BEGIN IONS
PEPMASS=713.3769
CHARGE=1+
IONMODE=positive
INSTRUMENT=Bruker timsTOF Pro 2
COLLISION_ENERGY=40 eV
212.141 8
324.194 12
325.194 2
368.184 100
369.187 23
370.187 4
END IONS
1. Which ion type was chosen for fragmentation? [2M+Na]+
2. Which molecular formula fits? C20H27NO4
3. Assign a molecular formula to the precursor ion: C40H54N2NaO8+
4. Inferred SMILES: CC1(C)CCc2ccccc2C(NC(=O)C2(C(=O)O)CCOCC2)C1
